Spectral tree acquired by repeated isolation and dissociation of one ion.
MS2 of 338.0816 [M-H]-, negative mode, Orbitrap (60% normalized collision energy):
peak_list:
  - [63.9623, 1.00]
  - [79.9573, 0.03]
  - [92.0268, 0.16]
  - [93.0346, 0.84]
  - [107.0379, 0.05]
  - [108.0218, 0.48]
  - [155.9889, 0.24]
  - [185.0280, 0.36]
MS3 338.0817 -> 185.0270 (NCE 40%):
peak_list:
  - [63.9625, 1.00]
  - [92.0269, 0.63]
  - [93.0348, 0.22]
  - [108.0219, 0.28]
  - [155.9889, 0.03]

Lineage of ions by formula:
C14H16N3O5S- -(C6H7N3O2)-> C8H9O3S-
Proposed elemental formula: C14H17N3O5S. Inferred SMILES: CCOc1ccc(S(=O)(=O)NC(C(=O)O)c2cnn(C)c2)cc1.
